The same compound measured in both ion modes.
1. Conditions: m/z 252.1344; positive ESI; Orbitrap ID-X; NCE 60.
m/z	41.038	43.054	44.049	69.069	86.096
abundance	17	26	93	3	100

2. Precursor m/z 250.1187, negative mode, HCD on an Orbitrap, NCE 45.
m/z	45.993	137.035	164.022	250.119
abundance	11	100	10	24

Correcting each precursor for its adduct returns 251.1271 from 252.1344 as [M+H]+, 251.1260 from 250.1187 as [M-H]-.
Question: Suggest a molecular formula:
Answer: C12H17N3O3
Question: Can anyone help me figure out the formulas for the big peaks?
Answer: from the [M+H]+ precursor, 86.096 C5H12N+, 44.049 C2H6N+, 43.054 C3H7+, 41.038 C3H5+
Question: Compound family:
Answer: Organic acids and derivatives > Carboxylic acids and derivatives
Question: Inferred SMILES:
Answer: C(C)(C)CC(N)C(=O)Nc1ccc([N+](=O)[O-])cc1
